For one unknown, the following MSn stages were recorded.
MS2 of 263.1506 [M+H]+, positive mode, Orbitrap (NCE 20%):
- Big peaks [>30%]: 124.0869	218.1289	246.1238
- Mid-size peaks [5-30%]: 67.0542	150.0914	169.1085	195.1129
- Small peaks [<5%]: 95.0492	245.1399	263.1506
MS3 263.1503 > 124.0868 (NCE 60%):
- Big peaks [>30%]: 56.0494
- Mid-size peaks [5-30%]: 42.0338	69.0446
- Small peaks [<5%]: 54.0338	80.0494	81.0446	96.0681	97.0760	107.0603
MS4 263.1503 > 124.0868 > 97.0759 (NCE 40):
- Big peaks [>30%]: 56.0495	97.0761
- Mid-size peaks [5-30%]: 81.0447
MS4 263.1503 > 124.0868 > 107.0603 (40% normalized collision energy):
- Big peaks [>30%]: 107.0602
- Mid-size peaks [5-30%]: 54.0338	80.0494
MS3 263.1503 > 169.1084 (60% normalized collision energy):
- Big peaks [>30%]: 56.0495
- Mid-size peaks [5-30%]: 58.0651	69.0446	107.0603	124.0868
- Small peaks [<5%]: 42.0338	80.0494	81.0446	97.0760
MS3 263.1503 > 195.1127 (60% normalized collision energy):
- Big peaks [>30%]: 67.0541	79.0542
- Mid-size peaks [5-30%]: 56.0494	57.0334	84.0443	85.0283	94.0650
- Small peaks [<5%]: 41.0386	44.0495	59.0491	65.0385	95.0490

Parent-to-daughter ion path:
C13H19N4O2+ -(C7H9NO2)-> C6H10N3+ -(CHN)-> C5H9N2+
C13H19N4O2+ -(C7H9NO2)-> C6H10N3+ -(H3N)-> C6H7N2+
C13H19N4O2+ -(C6H6O)-> C7H13N4O+
C13H19N4O2+ -(C3H4N2)-> C10H15N2O2+
Question: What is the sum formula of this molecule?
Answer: C13H18N4O2
Question: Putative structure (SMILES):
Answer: CC(Cn1cccn1)(NC(=O)C1CC=CC1)C(N)=O
